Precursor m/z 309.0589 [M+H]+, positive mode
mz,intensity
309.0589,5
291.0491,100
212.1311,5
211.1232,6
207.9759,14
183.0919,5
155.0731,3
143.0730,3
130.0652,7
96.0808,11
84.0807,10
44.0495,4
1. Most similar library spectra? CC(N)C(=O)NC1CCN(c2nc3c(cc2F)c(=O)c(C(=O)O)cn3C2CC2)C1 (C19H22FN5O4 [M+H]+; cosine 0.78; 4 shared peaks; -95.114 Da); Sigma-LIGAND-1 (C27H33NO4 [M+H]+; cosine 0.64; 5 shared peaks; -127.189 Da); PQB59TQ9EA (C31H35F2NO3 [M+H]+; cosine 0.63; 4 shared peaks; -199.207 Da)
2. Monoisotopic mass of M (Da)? 308.0524
3. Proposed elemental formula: C14H17BrN2O
4. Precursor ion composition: C14H18BrN2O+
5. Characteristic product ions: 130.0652 = indolylmethyl (quinolinium)
6. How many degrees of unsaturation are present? 7
7. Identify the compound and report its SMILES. CN1CCCC1C(O)c1c[nH]c2ccc(Br)cc12
8. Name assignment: (S)-(5-bromo-1H-indol-3-yl)((R)-1-methylpyrrolidin-2-yl)methanol
9. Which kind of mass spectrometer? Orbitrap ID-X
10. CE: merged NCE 15/20/30/60
